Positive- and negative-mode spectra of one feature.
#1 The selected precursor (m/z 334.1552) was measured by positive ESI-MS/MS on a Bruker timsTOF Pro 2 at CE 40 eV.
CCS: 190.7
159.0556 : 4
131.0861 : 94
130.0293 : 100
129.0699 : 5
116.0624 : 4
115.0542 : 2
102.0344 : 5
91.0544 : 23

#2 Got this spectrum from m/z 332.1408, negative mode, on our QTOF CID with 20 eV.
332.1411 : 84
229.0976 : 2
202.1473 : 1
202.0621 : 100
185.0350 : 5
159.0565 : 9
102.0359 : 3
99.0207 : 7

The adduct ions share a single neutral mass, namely 333.1479 from 334.1552 as [M+H]+, 333.1481 from 332.1408 as [M-H]-.
Q: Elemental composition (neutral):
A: C20H19N3O2
Q: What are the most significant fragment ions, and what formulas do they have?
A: from the [M+H]+ precursor, 131.0861 C10H11+, 130.0293 C8H4NO+, 129.0699 C10H9+, 102.0344 C7H4N+, 91.0544 C7H7+
Q: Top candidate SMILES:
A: CC1(NC(=O)CNC(=O)c2ccc(C#N)cc2)Cc2ccccc2C1
